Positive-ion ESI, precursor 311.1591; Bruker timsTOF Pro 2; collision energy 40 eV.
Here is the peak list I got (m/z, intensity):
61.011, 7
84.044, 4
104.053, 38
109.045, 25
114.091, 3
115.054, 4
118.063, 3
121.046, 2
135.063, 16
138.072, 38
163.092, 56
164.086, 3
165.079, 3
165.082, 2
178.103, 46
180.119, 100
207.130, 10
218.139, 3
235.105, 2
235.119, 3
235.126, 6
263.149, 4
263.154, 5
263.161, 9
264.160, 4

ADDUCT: [M+H]+
FORMULA: C16H23FN2OS
SMILES: CSCCC(N)C(=O)N1CC(c2ccc(F)cc2)CC1C
